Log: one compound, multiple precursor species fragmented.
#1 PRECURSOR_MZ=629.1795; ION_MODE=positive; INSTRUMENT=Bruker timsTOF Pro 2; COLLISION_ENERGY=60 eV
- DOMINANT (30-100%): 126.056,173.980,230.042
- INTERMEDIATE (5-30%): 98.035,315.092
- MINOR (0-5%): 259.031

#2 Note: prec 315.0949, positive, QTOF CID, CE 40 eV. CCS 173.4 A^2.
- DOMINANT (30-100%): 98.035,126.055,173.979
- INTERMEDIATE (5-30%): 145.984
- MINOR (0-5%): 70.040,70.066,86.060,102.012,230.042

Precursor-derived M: 314.0861 from 629.1795 as [2M+H]+; 314.0876 from 315.0949 as [M+H]+.
Formula: C12H18N4O2S2
Fragments: from the [2M+H]+ precursor, 173.980 C4H4N3OS2+; 126.056 C6H8NO2+
Smiles: CC(C)(C)Nc1nnc(SCC(=O)N2CCCC2=O)s1
